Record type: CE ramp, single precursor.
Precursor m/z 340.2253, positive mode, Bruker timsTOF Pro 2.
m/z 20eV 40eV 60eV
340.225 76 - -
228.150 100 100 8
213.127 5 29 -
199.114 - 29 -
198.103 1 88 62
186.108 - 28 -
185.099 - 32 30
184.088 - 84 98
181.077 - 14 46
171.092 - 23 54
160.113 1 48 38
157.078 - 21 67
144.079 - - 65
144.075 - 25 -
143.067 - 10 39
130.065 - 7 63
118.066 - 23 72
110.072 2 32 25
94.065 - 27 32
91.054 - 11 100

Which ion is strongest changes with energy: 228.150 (C14H18N3+) at the low end, 91.054 (C7H7+) at the high end.
- By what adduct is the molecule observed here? [M+H]+
- Peak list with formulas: 228.150 C14H18N3+, 213.127 C13H15N3+, 198.103 C12H12N3+, 184.088 C11H10N3+, 181.077 C12H9N2+, 171.092 C11H11N2+, 157.078 C10H9N2+, 110.072 C5H8N3+
- Empirical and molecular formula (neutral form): C18H25N7
- What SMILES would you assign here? CCCc1c(NCc2nnnn2C(C)C)cnn1-c1ccccc1C
